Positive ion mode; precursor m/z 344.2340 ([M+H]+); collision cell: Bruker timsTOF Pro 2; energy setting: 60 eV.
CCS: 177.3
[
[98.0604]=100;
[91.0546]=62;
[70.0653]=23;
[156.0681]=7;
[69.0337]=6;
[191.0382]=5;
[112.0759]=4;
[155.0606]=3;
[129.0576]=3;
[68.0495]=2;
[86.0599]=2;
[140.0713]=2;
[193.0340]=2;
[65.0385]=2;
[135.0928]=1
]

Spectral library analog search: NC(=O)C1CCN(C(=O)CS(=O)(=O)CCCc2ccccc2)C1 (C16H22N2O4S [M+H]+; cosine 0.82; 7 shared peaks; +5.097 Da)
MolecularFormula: C20H29N3O2
Major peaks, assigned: 112.0759 C6H10NO+, 98.0604 C5H8NO+, 91.0546 C7H7+, 70.0653 C4H8N+, 69.0337 C4H5O+
Identify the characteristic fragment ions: 91.0546 = benzyl/tropylium; 70.0653 = pyrrolinium (proline/pyrrolidine immonium)
Notes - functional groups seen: amide; lactam; tertiary amine; benzene ring
Structure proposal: CC1CN(Cc2ccccc2)CCCN1C(=O)CCN1CCCC1=O
